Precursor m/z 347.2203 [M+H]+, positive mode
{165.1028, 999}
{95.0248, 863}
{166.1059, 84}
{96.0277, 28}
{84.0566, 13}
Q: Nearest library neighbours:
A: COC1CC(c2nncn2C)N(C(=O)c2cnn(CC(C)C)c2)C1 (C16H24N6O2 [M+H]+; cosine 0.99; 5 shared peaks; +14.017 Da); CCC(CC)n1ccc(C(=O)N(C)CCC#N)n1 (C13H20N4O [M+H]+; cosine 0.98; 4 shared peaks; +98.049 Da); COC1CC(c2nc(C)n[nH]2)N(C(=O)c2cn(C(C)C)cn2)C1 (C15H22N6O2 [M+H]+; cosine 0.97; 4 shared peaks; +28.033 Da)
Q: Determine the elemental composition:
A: C17H26N6O2
Q: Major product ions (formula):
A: 165.1028 C9H13N2O+; 95.0248 C4H3N2O+
Q: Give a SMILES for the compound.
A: CCC(CC)n1ccc(C(=O)N2CC(OC)CC2c2nncn2C)n1
Q: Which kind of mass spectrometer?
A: Bruker timsTOF Pro 2
Q: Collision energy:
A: 40 eV
